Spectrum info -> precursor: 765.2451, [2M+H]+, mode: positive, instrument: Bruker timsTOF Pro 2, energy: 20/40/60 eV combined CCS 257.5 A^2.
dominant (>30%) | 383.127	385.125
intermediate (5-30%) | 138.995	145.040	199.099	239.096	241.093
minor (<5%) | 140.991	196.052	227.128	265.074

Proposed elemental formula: C20H19ClN4O2
Major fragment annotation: 383.127 C20H20ClN4O2+; 199.099 C11H11N4+; 145.040 C8H5N2O+; 138.995 C7H4ClO+
Compound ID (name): 3-[4-(3-chlorobenzoyl)-1,4-diazepane-1-carbonyl]-1H-indazole
2D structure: O=C(c1cccc(Cl)c1)N1CCCN(C(=O)c2n[nH]c3ccccc23)CC1
